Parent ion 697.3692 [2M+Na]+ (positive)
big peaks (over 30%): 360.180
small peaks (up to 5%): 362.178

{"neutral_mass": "337.1903", "formula": "C19H23N5O", "instrument": "Bruker timsTOF Pro 2", "collision_energy": "20 eV", "ccs": "270.2"}
